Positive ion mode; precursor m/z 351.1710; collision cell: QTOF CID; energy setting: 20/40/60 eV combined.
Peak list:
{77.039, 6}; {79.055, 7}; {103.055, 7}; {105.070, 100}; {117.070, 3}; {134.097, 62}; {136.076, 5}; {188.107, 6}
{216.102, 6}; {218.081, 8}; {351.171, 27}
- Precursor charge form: [M+H]+
- What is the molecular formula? C21H22N2O3
- Structure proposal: O=C1CC(C(=O)N2CCOc3ccccc32)CN1CCc1ccccc1
